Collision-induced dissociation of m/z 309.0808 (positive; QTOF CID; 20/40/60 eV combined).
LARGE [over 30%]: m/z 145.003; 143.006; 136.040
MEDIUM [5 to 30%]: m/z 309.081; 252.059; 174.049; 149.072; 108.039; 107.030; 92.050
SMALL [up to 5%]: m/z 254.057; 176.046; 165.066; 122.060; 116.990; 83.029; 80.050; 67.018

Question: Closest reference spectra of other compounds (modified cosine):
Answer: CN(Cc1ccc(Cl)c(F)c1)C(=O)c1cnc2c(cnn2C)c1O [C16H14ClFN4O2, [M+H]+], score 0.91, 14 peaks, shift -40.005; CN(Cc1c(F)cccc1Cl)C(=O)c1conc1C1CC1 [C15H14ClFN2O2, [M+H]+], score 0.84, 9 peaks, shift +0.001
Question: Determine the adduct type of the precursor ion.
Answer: [M+H]+
Question: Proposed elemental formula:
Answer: C15H14ClFN2O2
Question: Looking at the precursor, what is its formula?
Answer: C15H15ClFN2O2+
Question: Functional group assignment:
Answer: amide; benzene ring; pyridine; aryl fluoride; aryl chloride
Question: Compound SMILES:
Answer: Cc1cc(=O)c(C(=O)N(C)Cc2ccc(Cl)c(F)c2)c[nH]1
